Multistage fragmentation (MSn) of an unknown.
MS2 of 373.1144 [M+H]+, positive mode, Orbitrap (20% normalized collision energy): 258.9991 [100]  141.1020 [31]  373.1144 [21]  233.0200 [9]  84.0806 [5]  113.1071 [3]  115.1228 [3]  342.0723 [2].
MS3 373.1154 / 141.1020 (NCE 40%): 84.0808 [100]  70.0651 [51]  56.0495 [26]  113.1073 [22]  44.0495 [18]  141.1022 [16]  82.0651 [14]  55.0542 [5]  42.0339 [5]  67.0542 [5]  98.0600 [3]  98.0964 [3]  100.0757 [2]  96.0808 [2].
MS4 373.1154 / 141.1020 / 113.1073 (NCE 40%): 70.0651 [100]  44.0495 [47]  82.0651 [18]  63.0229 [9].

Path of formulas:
C18H21N4OS2+, minus C11H8N2S2 gives C7H13N2O+, minus CO gives C6H13N2+
Molecular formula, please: C18H20N4OS2. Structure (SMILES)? c1(C(=O)N2CCCC(NC)C2)cc2sc(Nc3ccccc3)nc2s1.
